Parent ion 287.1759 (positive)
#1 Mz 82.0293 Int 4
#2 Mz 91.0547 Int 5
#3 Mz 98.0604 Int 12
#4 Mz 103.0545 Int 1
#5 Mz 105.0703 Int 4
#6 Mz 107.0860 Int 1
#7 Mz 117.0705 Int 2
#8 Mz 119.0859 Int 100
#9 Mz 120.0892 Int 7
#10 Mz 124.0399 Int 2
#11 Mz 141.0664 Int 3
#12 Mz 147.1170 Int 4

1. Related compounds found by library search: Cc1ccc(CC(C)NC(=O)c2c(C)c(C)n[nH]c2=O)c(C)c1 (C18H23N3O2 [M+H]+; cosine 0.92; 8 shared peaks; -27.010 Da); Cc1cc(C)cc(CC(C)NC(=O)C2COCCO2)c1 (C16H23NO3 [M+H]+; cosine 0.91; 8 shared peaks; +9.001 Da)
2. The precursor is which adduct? [M+H]+
3. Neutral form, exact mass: 286.1681
4. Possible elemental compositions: C8H24FN6O2P (+1.3 ppm), C17H22N2O2 (+1.7 ppm), C15H27O3P (-4.0 ppm); 15 CHNOPSFCl formulas within 10 ppm
5. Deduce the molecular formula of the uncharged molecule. C17H22N2O2
6. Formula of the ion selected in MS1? C17H23N2O2+
7. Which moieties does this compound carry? imide; urea; benzene ring
8. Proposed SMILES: Cc1cc(C)cc(CC(C)N2C(=O)NC3(CCC3)C2=O)c1
9. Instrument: Bruker timsTOF Pro 2
10. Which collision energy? 40 eV
11. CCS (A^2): 165.1
